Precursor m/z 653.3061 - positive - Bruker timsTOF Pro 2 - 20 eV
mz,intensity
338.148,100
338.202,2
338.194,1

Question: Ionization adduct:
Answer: [2M+Na]+
Question: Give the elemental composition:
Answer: C17H21N3O3
Question: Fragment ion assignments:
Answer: 338.148 C17H21N3NaO3+
